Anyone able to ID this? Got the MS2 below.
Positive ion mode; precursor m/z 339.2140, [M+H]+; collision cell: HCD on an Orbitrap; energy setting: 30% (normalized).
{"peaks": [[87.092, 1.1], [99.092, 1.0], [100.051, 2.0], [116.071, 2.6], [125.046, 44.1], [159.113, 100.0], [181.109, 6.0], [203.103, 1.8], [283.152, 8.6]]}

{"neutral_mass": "338.2066", "fragments": "283.152 C11H19N6O3+; 181.109 C8H13N4O+; 159.113 C7H15N2O2+; 125.046 C4H5N4O+", "formula": "C15H26N6O3", "rdbe": "6", "smiles": "COCC(=O)N1CCN(C(=O)NCc2ncnn2C(C)(C)C)CC1"}
